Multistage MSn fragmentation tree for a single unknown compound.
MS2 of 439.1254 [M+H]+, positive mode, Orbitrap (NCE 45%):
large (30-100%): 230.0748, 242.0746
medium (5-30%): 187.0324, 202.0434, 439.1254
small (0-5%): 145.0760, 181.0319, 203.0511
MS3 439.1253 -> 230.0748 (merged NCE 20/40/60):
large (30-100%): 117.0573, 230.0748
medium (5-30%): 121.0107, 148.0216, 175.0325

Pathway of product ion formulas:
C22H23N4O2S2+ -(C10H11NO2S)-> C12H12N3S+
Formula	C22H22N4O2S2
Smiles	CCc1nn2c(CNS(=O)(=O)c3ccc4c(c3)CCC4)c(-c3ccccc3)nc2s1
Name	N-({2-ETHYL-6-PHENYLIMIDAZO[2,1-B][1,3,4]THIADIAZOL-5-YL}METHYL)-2,3-DIHYDRO-1H-INDENE-5-SULFONAMIDE
